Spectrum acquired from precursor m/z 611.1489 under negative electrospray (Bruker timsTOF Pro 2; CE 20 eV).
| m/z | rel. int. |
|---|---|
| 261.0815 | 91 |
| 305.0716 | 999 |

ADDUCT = [2M-H]-
PRECURSOR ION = C26H27N8O6S2-
FRAGMENTS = 305.0716 C13H13N4O3S-; 261.0815 C12H13N4OS-
FORMULA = C13H14N4O3S
RDBE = 9
GROUPS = carboxylic acid; amide; pyrazole; thiazole
SMILES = O=C(O)c1csc(CNC(=O)c2cnn3c2CCCC3)n1
NAME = 2-[({4H,5H,6H,7H-pyrazolo[1,5-a]pyridin-3-yl}formamido)methyl]-1,3-thiazole-4-carboxylic acid
